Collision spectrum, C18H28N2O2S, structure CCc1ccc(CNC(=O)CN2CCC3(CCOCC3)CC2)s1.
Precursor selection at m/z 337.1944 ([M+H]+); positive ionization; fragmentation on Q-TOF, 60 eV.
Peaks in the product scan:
77.0383=5 C6H5+ | 79.0541=11 C6H7+ | 81.0699=12 C6H9+ | 91.0544=64 C7H7+ | 93.0687=3 C7H9+ | 97.0109=32 C5H5S+ | 109.0108=4 C6H5S+ | 110.0188=42 C6H6S+ | 124.1118=3 C8H14N+ | 125.0423=100 C7H9S+ | 127.0389=6 | 168.1386=45 C10H18NO+
